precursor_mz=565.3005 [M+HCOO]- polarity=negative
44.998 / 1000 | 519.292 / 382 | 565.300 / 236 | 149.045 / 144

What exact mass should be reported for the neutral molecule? 520.3036
What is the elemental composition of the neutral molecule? C29H44O8
Note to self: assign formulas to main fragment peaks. 149.045 C5H9O5-; 44.998 CHO2-
Calc. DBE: 8
Predicted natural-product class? Terpenoids / Steroids / Cardenolides
Which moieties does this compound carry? lactone; alcohol; glycoside; steroid-type tetracycle
Give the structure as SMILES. CC1OC(OC2CCC3(C)C(CCC4C3CCC3(C)C(C5=CC(=O)OC5)CCC43O)C2)C(O)C(O)C1O
Exam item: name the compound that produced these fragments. Evomonoside
Instrument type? Orbitrap ID-X
Energy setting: 20% (normalized)
